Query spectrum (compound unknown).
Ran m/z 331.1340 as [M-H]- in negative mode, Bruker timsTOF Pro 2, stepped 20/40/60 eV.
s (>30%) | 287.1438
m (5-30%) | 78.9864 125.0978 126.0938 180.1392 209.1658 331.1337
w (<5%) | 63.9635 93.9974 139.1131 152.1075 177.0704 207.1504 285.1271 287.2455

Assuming [M-H]-, what neutral mass results? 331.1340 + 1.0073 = 332.1413 Da.
With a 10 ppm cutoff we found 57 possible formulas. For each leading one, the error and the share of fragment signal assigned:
C13H22FN4O3P -0.2 ppm, 97%
C14H24N2O5S +2.1 ppm, 99%
C12H21FN6O2S -5.4 ppm, 99%
Candidate C14H24N2O5S preferred (+2.1 ppm, RDBE 4); candidates such as C12H21FN6O2S achieve the same coverage only with more heteroatom kinds.
Explaining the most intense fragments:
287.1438 C13H23N2O3S-, loss of carbon dioxide (CO2)
209.1658 C12H21N2O-, loss of C2H2O4S
180.1392 C11H18NO-, loss of C3H5NO4S
126.0938 C7H12NO-, loss of C7H11NO4S
78.9864 CH3O2S-, loss of C13H20N2O3
Give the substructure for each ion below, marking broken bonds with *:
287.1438 *C1(C(=O)NC2CCN(S(C)(=O)=O)CC2)CCCCC1
209.1658 *N1CCC(NC(=O)C2(*)CCCCC2)CC1
126.0938 *NC(=O)C1(*)CCCCC1
78.9864 *S(C)(=O)=O
Verdict: CS(=O)(=O)N1CCC(NC(=O)C2(C(=O)O)CCCCC2)CC1 (formula C14H24N2O5S).
